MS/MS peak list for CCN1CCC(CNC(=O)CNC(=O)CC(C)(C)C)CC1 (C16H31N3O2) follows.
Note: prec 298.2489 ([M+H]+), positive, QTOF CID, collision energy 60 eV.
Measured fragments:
126.128 ; intensité 100 (C8H16N+) / 124.113 ; intensité 9 (C8H14N+) / 110.097 ; intensité 4 (C7H12N+) / 98.097 ; intensité 11 (C6H12N+) / 97.089 ; intensité 7 (C6H11N+) / 96.081 ; intensité 4 (C6H10N+) / 84.081 ; intensité 5 (C5H10N+) / 82.065 ; intensité 8 (C5H8N+) / 72.081 ; intensité 4 (C4H10N+) / 69.071 ; intensité 3 (C5H9+)
Ion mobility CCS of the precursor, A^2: 169.6
